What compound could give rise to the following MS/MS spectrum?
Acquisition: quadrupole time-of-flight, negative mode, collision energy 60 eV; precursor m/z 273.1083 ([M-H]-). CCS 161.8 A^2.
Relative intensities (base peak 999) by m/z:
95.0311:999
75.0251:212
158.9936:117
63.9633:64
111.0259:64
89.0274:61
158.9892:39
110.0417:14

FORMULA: C12H19FN2O2S
SMILES: CCC(N)(CC)CNS(=O)(=O)c1cccc(F)c1
